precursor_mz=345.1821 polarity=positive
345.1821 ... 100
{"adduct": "[M+H]+", "candidate_formulas": "C20H20N6 (-0.4 ppm), C22H23F3 (-1.1 ppm), C14H30FO6P (-4.6 ppm); 27 CHNOPSFCl formulas within 5 ppm", "formula": "C20H20N6", "precursor_ion": "C20H21N6+", "instrument": "Orbitrap ID-X", "collision_energy": "NCE 20"}
